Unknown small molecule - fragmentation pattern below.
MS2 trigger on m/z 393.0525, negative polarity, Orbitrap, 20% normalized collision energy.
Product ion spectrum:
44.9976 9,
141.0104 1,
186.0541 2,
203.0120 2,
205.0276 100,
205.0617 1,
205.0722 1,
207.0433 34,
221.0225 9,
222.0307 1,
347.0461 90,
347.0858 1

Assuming [M+HCOO]-, subtracting the adduct gives 393.0525 - 44.9982 = 348.0543 Da for the neutral.
Taking C16H14Cl2N4O from the 66 candidates at 5 ppm (-0.5 ppm error, RDBE 11).
Subformula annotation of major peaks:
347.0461 C16H13Cl2N4O-, loss of formic acid from the adduct (CH2O2)
221.0225 C9H6ClN4O-, loss of C8H9ClO2
Candidate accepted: Clc1ccc(OCc2ccccc2Cl)c(CNc2ncn[nH]2)c1, C16H14Cl2N4O.
